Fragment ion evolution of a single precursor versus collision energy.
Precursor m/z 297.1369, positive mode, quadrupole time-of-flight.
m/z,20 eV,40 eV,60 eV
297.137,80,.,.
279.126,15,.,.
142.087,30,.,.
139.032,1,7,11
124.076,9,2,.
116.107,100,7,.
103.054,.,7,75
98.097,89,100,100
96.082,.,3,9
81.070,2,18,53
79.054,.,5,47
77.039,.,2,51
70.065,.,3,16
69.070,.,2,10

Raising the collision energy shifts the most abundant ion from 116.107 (C6H14NO+) to 98.097 (C6H12N+).
The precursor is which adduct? [M+H]+. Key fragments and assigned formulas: 279.126 C15H20ClN2O+; 142.087 C7H12NO2+; 139.032 C8H8Cl+; 116.107 C6H14NO+; 103.054 C8H7+; 98.097 C6H12N+; 81.070 C6H9+; 79.054 C6H7+. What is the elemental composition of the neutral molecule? C15H21ClN2O2. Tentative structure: Clc1cccc(CCNC(=O)N2CC(C)CC(O)C2)c1.
